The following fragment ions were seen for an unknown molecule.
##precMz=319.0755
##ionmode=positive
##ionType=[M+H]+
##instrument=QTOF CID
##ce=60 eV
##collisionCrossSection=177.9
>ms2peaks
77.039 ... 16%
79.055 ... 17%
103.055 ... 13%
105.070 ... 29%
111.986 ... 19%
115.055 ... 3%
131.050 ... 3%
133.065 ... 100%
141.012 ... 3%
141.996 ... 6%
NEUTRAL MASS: 318.0674
PRECURSOR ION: C15H15N2O4S+
FRAGMENTS: 133.065 C9H9O+; 111.986 C4H2NOS+; 105.070 C8H9+; 79.055 C6H7+; 77.039 C6H5+
DIAGNOSTIC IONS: 77.039 = phenyl
FORMULA: C15H14N2O4S
SMILES: O=C(Cc1ccc2c(c1)CCO2)NCc1nc(C(=O)O)cs1
